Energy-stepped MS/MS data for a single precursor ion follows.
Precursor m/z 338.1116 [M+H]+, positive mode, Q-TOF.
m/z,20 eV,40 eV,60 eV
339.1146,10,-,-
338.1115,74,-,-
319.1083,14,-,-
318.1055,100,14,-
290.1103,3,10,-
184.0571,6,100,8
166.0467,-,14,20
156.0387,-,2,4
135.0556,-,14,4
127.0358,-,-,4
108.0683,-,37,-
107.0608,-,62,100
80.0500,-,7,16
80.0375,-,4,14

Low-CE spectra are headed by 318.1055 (C16H14F2N3O2+); high-CE spectra are headed by 107.0608 (C6H7N2+).
Formula: C16H14F3N3O2
Smiles: C(C)(C(=O)N1CCOc2ccc(C(F)(F)F)cc21)c1cncnc1
